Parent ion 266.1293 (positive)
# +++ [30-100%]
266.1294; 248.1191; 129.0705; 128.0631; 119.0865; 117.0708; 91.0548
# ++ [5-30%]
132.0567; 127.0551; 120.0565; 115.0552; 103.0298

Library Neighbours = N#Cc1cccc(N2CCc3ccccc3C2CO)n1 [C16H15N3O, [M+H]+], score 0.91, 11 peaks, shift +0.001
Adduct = [M+H]+
Formula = C16H15N3O
Fragments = 248.1191 C16H14N3+; 129.0705 C10H9+; 128.0631 C10H8+
Groups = alcohol, nitrile, benzene ring, pyridine
Smiles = c1ccc2c(c1)C(CO)N(c1ccc(C#N)cn1)CC2
Name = 6-[1-(hydroxymethyl)-1,2,3,4-tetrahydroisoquinolin-2-yl]pyridine-3-carbonitrile
Instrument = Bruker timsTOF Pro 2
Collision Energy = stepped 20/40/60 eV
Ccs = 162.9
